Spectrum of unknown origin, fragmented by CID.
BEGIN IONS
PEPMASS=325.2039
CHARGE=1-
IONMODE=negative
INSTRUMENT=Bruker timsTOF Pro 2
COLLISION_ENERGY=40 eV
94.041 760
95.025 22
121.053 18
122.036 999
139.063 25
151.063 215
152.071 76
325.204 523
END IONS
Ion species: [M-H]-
Determine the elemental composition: C19H26N4O
Structural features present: amide; benzene ring
In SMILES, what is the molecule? c1cccc(C2(CNC(=O)CCc3nnc[nH]3)CCCCCC2)c1
